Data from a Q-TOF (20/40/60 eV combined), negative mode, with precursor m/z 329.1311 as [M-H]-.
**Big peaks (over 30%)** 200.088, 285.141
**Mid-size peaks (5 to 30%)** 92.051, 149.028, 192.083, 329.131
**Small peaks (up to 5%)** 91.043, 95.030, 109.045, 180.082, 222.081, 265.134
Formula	C18H19FN2O3
Smiles	CCCN(Cc1ccccc1F)C(=O)c1cc(C(=O)O)cnc1C
